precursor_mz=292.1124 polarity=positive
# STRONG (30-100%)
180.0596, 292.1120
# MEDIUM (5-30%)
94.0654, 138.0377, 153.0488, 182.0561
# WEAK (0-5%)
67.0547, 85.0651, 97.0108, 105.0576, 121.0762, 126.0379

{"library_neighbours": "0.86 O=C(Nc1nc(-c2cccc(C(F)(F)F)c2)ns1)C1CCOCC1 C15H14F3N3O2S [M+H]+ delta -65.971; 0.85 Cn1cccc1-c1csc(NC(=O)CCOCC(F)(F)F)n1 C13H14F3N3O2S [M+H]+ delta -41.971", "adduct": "[M+H]+", "formula": "C14H17N3O2S", "rdbe": "8", "smiles": "n1(C)cccc1-c1csc(NC(=O)C2CCOCC2)n1", "instrument": "Bruker timsTOF Pro 2", "collision_energy": "20/40/60 eV combined", "ccs": "168.5"}
